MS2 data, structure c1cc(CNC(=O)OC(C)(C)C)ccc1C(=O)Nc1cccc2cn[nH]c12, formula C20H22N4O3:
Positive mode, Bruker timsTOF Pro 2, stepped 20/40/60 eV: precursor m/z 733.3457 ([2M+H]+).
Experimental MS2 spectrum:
strong (>30%): 293.1039 [C16H13N4O2+] 311.1142 [C16H15N4O3+] 367.1762 [C20H23N4O3+]
medium (5-30%): 178.0506 [C9H8NO3+]
weak (<5%): 267.1259 [C15H15N4O+] 349.1672 [C20H21N4O2+]
CCS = 269.6
